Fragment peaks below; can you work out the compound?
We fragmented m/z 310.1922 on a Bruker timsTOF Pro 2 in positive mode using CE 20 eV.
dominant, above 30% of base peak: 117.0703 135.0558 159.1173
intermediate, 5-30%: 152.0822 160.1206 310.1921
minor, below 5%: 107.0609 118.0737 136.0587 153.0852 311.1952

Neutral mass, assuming [M+H]+: 310.1922 - 1.0073 = 309.1849 Da.
Candidates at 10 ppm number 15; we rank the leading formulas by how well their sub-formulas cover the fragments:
C16H24FN3O2 -1.1 ppm, 93%
C19H23N3O +2.6 ppm, 91%
C16H27N3OS -8.3 ppm, 91%
C11H25ClFN7 +1.7 ppm, 64%
C12H20FN9 +7.6 ppm, 55%
Tie-break: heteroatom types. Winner C19H23N3O (+2.6 ppm, RDBE 10); runner-up C16H24FN3O2 needs more element kinds.
Taking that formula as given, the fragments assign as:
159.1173 C12H15+, loss of C7H9N3O
152.0822 C7H10N3O+, loss of C12H14
135.0558 C7H7N2O+, loss of C12H17N
117.0703 C9H9+, loss of C10H15N3O
Fragment-to-structure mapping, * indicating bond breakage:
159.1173 *C1c2ccccc2CCCC1C
152.0822 *NC(=O)CCc1cnccn1
135.0558 *C(=O)CCc1cnccn1
117.0703 *CCCc1ccccc1*
With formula C19H23N3O, the structure that explains the spectrum is CC1CCCc2ccccc2C1NC(=O)CCc1cnccn1.
